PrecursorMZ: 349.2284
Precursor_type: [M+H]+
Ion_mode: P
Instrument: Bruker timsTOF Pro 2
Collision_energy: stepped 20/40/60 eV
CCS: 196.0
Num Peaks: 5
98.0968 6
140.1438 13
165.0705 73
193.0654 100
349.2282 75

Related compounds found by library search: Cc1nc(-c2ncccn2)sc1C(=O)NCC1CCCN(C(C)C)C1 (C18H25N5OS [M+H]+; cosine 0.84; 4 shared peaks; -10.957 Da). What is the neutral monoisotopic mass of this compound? 348.2202. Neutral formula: C23H28N2O. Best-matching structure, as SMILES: CCCCN1CCC(NC(=O)c2ccc3c(c2)Cc2ccccc2-3)CC1. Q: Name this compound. N-(1-butylpiperidin-4-yl)-9H-fluorene-2-carboxamide.
